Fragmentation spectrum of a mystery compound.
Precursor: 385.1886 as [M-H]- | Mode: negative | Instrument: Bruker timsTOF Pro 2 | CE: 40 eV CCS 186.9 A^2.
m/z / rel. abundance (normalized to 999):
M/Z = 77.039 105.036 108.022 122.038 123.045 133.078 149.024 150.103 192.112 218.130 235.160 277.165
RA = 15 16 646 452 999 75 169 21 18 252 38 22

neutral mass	386.1954
precursor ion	C20H25N4O4-
fragments	218.130 C12H16N3O-; 149.024 C8H5O3-; 133.078 C8H9N2-; 123.045 C7H7O2-; 122.038 C5H4N3O-; 108.022 C4H2N3O-
formula	C20H26N4O4
rdbe	10
groups	amide, phenol, benzene ring, pyrazole
smiles	C(Oc1ccc(O)cc1)C(=O)NCC1CCn2ncc(C(=O)NC(C)C)c2C1
